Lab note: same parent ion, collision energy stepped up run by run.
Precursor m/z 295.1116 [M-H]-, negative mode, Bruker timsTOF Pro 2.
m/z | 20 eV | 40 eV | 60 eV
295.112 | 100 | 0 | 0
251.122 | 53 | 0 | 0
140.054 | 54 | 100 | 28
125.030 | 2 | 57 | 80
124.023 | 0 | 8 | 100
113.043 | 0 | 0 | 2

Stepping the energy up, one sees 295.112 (C14H19N2O3S-) lose its lead to 124.023 (C6H6NS-).
Fragments: 251.122 C13H19N2OS-; 140.054 C7H10NS-; 125.030 C6H7NS-; 124.023 C6H6NS-
Formula: C14H20N2O3S
Smiles: CC(NC(=O)C1CC1C(=O)O)c1nc(C(C)(C)C)cs1
